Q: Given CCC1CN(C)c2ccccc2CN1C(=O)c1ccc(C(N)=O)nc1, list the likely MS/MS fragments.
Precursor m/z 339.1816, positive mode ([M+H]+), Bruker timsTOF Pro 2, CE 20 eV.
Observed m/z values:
120.0811=7 <C8H10N+> / 174.1280=33 <C12H16N+> / 189.1390=9 <C12H17N2+> / 190.1452=5 <C12H18N2+> / 220.1086=57 <C11H14N3O2+> / 294.1603=15 <C18H20N3O+> / 322.1550=9 <C19H20N3O2+> / 339.1821=100 <C19H23N4O2+>
